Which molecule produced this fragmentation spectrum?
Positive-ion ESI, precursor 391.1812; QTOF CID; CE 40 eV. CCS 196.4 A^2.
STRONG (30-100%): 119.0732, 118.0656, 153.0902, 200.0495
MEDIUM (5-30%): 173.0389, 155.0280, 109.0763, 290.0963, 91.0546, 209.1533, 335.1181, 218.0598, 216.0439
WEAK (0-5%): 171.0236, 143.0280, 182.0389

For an [M+H]+ ion, the uncharged species has mass 391.1812 - 1.0073 = 390.1739 Da.
Q: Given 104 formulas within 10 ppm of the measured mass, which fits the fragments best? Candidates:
C14H21F3N8O2 -0.1 ppm, 85%
C16H27FN4O4S +0.6 ppm, 93%
C12H26N10OS2 +1.7 ppm, 76%
C17H20F2N8O +2.8 ppm, 88%
C19H26N4O3S +3.5 ppm, 98%
C19H26N4O3S was retained as the molecular formula: +3.5 ppm, RDBE 9, best fragment agreement.
Annotated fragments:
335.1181 C15H19N4O3S+, loss of butene (C4H8)
290.0963 C14H16N3O2S+, loss of C5H11NO
216.0439 C7H10N3O3S+, loss of C12H17N
155.0280 C6H7N2OS+, loss of C13H20N2O2
143.0280 C5H7N2OS+, loss of C14H20N2O2
119.0732 C8H9N+, loss of C11H18N3O3S
118.0656 C8H8N+, loss of C11H19N3O3S
109.0763 C6H9N2+, loss of C13H18N2O3S
91.0546 C7H7+, loss of C12H20N4O3S; benzyl/tropylium
Substructure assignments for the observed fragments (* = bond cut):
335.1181 *NC(=O)Cn1nc(C)c(S(=O)(=O)N2CCc3ccccc32)c1C
290.0963 *Cn1nc(C)c(S(=O)(=O)N2CCc3ccccc32)c1C
216.0439 *NC(=O)Cn1nc(C)c(S(*)(=O)=O)c1C
119.0732 *N1CCc2ccccc21
Verdict: Cc1c(S(=O)(=O)N2CCc3ccccc32)c(C)nn1CC(=O)NC(C)(C)C (formula C19H26N4O3S).
